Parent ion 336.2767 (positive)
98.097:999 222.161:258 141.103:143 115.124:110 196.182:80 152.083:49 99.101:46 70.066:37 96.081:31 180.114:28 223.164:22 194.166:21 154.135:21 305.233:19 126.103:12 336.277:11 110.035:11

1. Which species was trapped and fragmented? [M+H]+
2. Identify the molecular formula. C18H33N5O
3. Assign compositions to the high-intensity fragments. 222.161 C12H20N3O+; 196.182 C11H22N3+; 152.083 C7H10N3O+; 141.103 C7H13N2O+; 115.124 C6H15N2+; 98.097 C6H12N+; 96.081 C6H10N+; 70.066 C4H8N+
4. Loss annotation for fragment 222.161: C6H14N2
5. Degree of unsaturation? 5
6. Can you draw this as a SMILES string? CC(C)CCn1ncc(NC(=O)NC2CCN(C)CC2)c1C(C)C
7. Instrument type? Bruker timsTOF Pro 2
8. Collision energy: 40 eV
9. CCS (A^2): 191.5
